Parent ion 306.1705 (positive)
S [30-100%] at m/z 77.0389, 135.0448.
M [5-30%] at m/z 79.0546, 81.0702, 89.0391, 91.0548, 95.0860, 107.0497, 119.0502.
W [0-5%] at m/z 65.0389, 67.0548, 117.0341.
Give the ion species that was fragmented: [M+H]+
Deduce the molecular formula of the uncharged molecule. C17H23NO4
Annotate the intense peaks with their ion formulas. 135.0448 C8H7O2+, 107.0497 C7H7O+, 95.0860 C7H11+, 91.0548 C7H7+, 89.0391 C7H5+, 81.0702 C6H9+, 79.0546 C6H7+, 77.0389 C6H5+
Which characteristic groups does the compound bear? carboxylic acid; amide; methoxy; benzene ring
Structure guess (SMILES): COC1CCCC(CC(=O)NCc2cccc(C(=O)O)c2)C1
Which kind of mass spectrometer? Bruker timsTOF Pro 2
Which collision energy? 60 eV
CCS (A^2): 175.9
